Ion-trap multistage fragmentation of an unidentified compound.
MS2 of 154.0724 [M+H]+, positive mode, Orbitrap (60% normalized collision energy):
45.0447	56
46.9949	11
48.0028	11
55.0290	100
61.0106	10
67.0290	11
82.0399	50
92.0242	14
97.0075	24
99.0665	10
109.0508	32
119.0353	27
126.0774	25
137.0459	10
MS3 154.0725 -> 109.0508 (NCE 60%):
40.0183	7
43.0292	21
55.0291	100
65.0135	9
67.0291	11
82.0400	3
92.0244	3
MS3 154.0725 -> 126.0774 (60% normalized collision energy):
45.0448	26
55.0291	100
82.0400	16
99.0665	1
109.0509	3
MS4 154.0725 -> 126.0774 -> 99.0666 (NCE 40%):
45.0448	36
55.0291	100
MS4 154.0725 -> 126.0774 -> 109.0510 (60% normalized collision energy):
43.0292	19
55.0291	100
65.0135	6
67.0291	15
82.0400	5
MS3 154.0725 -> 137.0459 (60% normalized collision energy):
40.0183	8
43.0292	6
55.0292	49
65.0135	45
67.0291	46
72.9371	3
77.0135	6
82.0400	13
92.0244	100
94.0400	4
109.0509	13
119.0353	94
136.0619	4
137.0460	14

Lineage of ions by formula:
C5H8N5O+ -(CH3NO)-> C4H5N4+
C5H8N5O+ -(CO)-> C4H8N5+ -(CHN)-> C3H7N4+
C5H8N5O+ -(CO)-> C4H8N5+ -(H3N)-> C4H5N4+
C5H8N5O+ -(H3N)-> C5H5N4O+
Formula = C5H7N5O
Class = Organoheterocyclic compounds > Diazines > Pyrimidines and pyrimidine derivatives
Smiles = Nc1ncnc(N)c1NC=O
Name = FAPy-adenine
